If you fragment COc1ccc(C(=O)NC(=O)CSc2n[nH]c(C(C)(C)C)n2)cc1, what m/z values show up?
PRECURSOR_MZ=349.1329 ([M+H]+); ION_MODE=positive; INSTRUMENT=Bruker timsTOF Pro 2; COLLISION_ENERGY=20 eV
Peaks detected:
strong (>30%): 135.0444 [C8H7O2+] 192.0659 [C10H10NO3+]
medium (5-30%): 158.0748 [C6H12N3S+] 198.0698 [C8H12N3OS+] 349.1324 [C16H21N4O3S+]
weak (<5%): 152.0708 [C8H10NO2+] 170.0750 [C7H12N3S+]
